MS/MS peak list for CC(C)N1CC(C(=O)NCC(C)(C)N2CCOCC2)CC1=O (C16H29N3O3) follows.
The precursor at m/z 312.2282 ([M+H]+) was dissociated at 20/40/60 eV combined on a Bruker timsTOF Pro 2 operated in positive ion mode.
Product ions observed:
tall [> 30 %] at m/z 225.160 [C12H21N2O2+] 312.229 [C16H30N3O3+].
medium [5–30 %] at m/z 72.082 [C4H10N+] 88.077 [C4H10NO+] 154.087 [C8H12NO2+] 183.114 [C9H15N2O2+].
short [≤ 5 %] at m/z 84.046 [C4H6NO+] 100.040 [C4H6NO2+] 126.092 [C7H12NO+].
